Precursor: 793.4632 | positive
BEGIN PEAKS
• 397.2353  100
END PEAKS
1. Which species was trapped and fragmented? [2M+H]+
2. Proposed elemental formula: C21H28N6O2
3. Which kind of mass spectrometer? Bruker timsTOF Pro 2
4. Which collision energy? 20 eV
5. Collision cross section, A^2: 276.5
